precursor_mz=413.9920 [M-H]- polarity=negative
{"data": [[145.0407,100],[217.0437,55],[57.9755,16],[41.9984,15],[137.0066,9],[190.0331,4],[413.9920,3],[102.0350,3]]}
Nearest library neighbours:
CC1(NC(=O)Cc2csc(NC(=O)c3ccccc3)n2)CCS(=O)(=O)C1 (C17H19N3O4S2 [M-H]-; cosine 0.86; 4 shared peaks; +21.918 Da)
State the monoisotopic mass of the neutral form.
414.9990
Which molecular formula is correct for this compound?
C18H14BrN3O2S
Enter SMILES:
O=C(Cc1csc(NC(=O)c2ccccc2)n1)Nc1cccc(Br)c1
Instrument:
Orbitrap ID-X, MSn scans merged into one pseudo-MS2
Which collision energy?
merged NCE 20/30/40/60
